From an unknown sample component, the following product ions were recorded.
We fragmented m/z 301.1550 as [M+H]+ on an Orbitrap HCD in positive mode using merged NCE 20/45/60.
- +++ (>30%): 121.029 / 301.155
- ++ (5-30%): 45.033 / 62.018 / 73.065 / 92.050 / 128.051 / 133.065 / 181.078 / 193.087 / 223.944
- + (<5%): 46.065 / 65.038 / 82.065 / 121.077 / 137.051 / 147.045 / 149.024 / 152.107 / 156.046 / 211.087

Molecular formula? C17H20N2O3. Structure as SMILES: COC(CNC(=O)c1cc(C2CC2)on1)c1ccccc1C.
